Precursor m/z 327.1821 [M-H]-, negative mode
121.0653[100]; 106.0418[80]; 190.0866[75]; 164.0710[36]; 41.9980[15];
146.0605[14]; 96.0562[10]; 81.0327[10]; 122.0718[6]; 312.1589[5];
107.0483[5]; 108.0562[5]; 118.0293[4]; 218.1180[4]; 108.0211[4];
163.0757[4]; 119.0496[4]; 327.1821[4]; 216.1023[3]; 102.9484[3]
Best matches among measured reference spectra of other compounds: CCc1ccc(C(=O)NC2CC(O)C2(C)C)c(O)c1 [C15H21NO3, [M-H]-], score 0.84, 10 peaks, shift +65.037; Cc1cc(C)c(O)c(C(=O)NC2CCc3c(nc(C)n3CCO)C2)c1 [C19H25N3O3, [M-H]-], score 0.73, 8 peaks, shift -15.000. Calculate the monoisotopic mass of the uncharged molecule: 328.1899. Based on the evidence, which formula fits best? C18H24N4O2. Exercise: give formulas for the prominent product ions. 190.0866 C11H12NO2-; 164.0710 C9H10NO2-; 146.0605 C9H8NO-; 121.0653 C8H9O-; 41.9980 CNO-. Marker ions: 41.9980 = cyanate. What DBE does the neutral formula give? 9. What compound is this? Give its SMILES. CCc1ccc(O)c(C(=O)NC2CCN(c3nccn3C)CC2)c1. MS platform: Orbitrap ID-X. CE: NCE 60.
